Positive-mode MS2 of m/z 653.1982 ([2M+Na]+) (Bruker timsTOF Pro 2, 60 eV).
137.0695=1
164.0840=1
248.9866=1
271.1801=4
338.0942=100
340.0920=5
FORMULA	C16H17N3O2S
GROUPS	amide; lactam; benzene ring; thiazole
NAME	N-(2-oxo-1,2,3,4-tetrahydroquinolin-3-yl)-4-(propan-2-yl)-1,3-thiazole-5-carboxamide
SMILES	CC(C)c1ncsc1C(=O)NC1Cc2ccccc2NC1=O
